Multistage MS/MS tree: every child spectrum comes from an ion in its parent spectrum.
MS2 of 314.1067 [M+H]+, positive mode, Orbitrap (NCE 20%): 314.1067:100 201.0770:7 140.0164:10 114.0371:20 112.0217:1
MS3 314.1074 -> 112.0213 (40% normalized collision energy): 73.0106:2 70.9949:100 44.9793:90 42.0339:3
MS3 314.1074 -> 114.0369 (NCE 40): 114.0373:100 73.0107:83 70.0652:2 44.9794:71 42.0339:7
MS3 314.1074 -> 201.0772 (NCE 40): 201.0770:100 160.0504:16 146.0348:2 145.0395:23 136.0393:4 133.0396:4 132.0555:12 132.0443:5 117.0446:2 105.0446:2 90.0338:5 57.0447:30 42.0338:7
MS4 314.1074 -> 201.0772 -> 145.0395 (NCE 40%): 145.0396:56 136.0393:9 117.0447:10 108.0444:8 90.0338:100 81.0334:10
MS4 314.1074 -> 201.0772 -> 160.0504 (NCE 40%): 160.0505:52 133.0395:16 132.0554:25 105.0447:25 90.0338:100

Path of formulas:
C15H16N5OS+ -(C10H10N4O)-> C5H6NS+
C15H16N5OS+ -(C10H8N4O)-> C5H8NS+
C15H16N5OS+ -(C5H7NS)-> C10H9N4O+ -(C2H4N2)-> C8H5N2O+
C15H16N5OS+ -(C5H7NS)-> C10H9N4O+ -(C2H3N)-> C8H6N3O+
{"formula": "C15H15N5OS", "smiles": "Cc1nc(-c2cccc(NC(=O)c3sc(C)nc3C)c2)n[nH]1"}
